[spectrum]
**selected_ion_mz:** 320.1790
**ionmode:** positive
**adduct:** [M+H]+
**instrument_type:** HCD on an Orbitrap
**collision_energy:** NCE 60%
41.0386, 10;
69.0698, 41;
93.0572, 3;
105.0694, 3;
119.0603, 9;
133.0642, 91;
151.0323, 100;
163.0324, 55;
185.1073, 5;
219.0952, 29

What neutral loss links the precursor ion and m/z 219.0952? C5H11NO. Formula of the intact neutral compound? C17H25N3OS. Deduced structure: N1(c2ccccc2NC(=S)NC(=O)CCCC)CCCCC1.
